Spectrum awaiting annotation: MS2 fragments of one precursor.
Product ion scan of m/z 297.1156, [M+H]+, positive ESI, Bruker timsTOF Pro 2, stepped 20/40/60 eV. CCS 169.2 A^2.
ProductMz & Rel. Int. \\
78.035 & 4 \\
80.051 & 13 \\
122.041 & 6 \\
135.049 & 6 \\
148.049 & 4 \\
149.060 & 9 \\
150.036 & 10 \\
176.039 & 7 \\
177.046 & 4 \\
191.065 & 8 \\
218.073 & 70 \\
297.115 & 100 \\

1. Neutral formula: C16H13FN4O
2. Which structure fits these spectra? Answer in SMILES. n1(C)cnc(-c2ccc(F)cc2)c1NC(=O)c1ccccn1
